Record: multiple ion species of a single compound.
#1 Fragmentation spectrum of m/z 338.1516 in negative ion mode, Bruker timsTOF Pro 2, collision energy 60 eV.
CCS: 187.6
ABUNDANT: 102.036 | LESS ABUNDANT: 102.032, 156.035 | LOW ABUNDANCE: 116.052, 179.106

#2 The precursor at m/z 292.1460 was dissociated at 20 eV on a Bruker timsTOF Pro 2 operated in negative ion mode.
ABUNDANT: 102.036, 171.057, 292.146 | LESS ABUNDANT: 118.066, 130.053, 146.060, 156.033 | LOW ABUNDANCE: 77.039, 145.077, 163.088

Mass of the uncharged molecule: 293.1534 from 338.1516 as [M+HCOO]-, 293.1533 from 292.1460 as [M-H]-.
Formula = C18H19N3O
Fragments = from the [M+HCOO]- precursor, 156.035 C9H4N2O-; 116.052 C8H6N-; 102.036 C7H4N-
Smiles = CC(NC(=O)NC(C)c1ccc(C#N)cc1)c1ccccc1
